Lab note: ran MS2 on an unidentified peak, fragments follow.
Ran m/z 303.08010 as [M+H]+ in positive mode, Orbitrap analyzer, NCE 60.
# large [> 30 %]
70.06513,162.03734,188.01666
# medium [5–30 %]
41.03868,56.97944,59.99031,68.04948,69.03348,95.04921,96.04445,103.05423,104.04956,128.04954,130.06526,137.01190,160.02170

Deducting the [M+H]+ adduct from the precursor gives 303.08010 - 1.0073 = 302.0728 Da.
Against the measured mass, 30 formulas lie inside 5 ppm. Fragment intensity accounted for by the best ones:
C7H16ClFN6O2S +0.1 ppm, 97%
C15H14N2O3S +1.0 ppm, 98%
C8H20ClN4O2PS -1.6 ppm, 92%
C12H15FN2O4S -2.8 ppm, 90%
C9H15N6O2PS +4.4 ppm, 98%
Equal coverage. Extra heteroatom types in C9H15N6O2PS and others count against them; C15H14N2O3S stands (+1.0 ppm, RDBE 10).
So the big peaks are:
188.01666 C10H6NOS+, loss of C5H9NO2
162.03734 C9H8NS+, loss of C6H7NO3
160.02170 C9H6NS+, loss of C6H9NO3
96.04445 C5H6NO+, loss of C10H9NO2S
70.06513 C4H8N+, loss of C11H7NO3S; pyrrolinium (proline/pyrrolidine immonium)
69.03348 C4H5O+, loss of C11H10N2O2S
68.04948 C4H6N+, loss of C11H9NO3S
Hence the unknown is O=C(O)C1CCN(C(=O)c2cc(-c3ccccc3)ns2)C1, corresponding to C15H14N2O3S.
FYI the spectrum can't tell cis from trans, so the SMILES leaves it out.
